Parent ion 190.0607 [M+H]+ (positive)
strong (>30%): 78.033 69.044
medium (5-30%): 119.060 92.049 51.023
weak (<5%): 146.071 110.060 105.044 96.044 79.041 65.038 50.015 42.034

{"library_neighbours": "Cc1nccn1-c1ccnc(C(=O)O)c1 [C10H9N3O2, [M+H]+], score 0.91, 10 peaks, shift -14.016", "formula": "C9H7N3O2", "neutral_losses": "CO2 (carbon dioxide) to 146.071", "rdbe": "8", "smiles": "OC(=O)c1cc(-n2ccnc2)ccn1", "instrument": "Orbitrap ID-X", "collision_energy": "60% (normalized)"}
